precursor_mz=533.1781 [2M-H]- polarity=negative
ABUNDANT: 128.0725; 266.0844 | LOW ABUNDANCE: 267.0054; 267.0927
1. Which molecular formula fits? C13H17NO3S
2. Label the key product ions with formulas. 266.0844 C13H16NO3S-; 128.0725 C6H10NO2-
3. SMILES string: Cc1ccc(CC(=O)NC(CC2CC2)C(=O)O)s1
4. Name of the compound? 3-cyclopropyl-2-[2-(5-methylthiophen-2-yl)acetamido]propanoic acid
5. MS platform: Bruker timsTOF Pro 2
6. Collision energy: stepped 20/40/60 eV
7. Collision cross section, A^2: 227.0
